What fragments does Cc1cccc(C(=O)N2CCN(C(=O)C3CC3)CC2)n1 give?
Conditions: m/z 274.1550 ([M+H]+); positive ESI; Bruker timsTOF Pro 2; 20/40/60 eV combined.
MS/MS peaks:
(65.039 6)  (69.033 5)(C4H5O+)  (92.050 74)(C6H6N+)  (119.061 11)(C7H7N2+)
(120.045 9)(C7H6NO+)  (163.087 38)(C9H11N2O+)  (188.119 9)(C11H14N3+)  (206.130 100)(C11H16N3O+)
(274.156 64)(C15H20N3O2+)
Collision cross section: 156.2
